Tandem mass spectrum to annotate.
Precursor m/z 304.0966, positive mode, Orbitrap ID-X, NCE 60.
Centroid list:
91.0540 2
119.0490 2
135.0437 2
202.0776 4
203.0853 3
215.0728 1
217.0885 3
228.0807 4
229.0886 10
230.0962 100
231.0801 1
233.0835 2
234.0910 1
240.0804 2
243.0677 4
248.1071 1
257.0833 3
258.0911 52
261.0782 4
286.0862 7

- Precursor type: [M+H]+
- Propose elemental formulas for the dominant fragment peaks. 258.0911 C18H12NO+; 230.0962 C17H12N+; 229.0886 C17H11N+
- Which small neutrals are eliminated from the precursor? CH2O2 (formic acid (or H2O + CO)) to 258.0911
- Molecular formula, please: C19H13NO3
- What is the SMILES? Cc1ccc2cc(-c3nc4ccccc4cc3C(=O)O)oc2c1
